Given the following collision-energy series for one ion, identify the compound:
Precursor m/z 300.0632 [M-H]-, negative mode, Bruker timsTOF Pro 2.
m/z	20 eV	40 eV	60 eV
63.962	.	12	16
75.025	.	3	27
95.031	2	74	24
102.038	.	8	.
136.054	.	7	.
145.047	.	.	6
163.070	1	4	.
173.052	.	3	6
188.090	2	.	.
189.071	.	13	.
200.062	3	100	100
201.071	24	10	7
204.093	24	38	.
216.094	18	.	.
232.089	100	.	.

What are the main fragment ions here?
63.962 O2S-
Suggest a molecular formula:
C12H13F2N3O2S
Q: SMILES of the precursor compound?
Cc1n[nH]c(C)c1NS(=O)(=O)Cc1c(F)cccc1F
Name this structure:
1-(2,6-difluorophenyl)-N-(3,5-dimethyl-1H-pyrazol-4-yl)methanesulfonamide
